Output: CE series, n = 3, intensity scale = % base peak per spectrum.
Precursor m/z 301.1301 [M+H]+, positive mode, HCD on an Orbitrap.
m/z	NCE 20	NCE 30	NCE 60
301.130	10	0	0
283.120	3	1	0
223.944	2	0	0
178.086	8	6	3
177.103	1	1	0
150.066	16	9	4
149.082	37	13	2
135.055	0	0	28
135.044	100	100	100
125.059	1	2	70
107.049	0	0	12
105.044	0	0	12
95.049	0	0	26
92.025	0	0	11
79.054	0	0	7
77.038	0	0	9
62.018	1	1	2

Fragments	150.066 C7H8N3O+, 149.082 C7H9N4+, 135.055 C7H7N2O+, 135.044 C8H7O2+, 107.049 C7H7O+, 95.049 C6H7O+
Formula	C15H16N4O3
Smiles	COc1cccc(C(=O)NCCNC(=O)c2cnccn2)c1
Name	N-(2-{[(3-methoxyphenyl)carbonyl]amino}ethyl)pyrazine-2-carboxamide
